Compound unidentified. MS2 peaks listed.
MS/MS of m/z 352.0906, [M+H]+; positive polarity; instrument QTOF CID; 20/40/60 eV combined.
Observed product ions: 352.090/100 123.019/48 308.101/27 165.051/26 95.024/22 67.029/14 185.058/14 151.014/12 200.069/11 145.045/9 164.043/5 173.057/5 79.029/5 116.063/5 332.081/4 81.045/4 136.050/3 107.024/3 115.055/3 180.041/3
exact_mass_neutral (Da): 351.0831
Exercise: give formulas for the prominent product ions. 308.101 C15H13F3N3O+, 200.069 C10H9F3N+, 185.058 C10H8F3+, 173.057 C9H8F3+, 165.051 C10H7F2+, 151.014 C6H3N2O3+, 123.019 C5H3N2O2+, 95.024 C4H3N2O+
Give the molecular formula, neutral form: C16H12F3N3O3
Anyone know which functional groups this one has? carboxylic acid, amide, benzene ring, trifluoromethyl
Candidate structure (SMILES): O=C(O)c1cnc(C(=O)N2CCc3cc(C(F)(F)F)ccc3C2)cn1
